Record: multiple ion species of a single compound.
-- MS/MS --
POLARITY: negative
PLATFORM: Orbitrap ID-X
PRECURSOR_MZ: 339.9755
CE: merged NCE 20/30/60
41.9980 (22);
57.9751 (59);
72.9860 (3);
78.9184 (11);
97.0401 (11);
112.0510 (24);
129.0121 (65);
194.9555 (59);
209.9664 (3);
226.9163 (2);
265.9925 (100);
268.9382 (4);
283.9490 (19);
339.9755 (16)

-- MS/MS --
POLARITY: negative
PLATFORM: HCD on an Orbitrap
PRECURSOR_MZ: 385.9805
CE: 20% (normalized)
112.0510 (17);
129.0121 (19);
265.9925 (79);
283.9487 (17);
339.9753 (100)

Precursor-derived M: 340.9828 from 339.9755 as [M-H]-, 340.9823 from 385.9805 as [M+HCOO]-.
Q: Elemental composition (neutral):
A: C12H12BrN3O2S
Q: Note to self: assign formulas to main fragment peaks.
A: from the [M+HCOO]- precursor, 339.9753 C12H11BrN3O2S-, 283.9487 C9H7BrN3OS-, 129.0121 C4H5N2OS-
Q: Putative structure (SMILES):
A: n1nc(SCC(=O)Nc2cccc(Br)c2)oc1CC
Q: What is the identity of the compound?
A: N-(3-bromophenyl)-2-[(5-ethyl-1,3,4-oxadiazol-2-yl)sulfanyl]acetamide
